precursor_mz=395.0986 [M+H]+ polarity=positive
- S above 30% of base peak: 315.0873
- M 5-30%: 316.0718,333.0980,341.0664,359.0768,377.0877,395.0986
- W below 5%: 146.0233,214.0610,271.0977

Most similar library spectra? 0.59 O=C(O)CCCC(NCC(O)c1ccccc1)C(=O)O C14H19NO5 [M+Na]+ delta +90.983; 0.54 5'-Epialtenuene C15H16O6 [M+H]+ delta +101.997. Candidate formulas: C19H14N4O6 (0.0 ppm), C15H21F2N2O4PS (-3.7 ppm), C10H13F3N10O2S (+4.4 ppm); 94 CHNOPSFCl formulas within 5 ppm. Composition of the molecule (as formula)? C19H14N4O6. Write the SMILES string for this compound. c1ccc(C(=O)O)c(Nc2nc(Nc3ccccc3C(=O)O)cc(C(=O)O)n2)c1. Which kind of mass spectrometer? Orbitrap ID-X. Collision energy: NCE 30%.
